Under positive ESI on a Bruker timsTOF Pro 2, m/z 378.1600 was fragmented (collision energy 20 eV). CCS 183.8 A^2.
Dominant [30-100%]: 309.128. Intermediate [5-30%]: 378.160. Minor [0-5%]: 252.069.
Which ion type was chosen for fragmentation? [M+H]+. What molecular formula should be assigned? C17H23N5O3S. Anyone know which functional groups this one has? amide, sulfonamide, benzene ring, piperidine. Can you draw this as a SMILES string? O=C(NCCCn1ccnn1)c1cccc(S(=O)(=O)N2CCCCC2)c1.
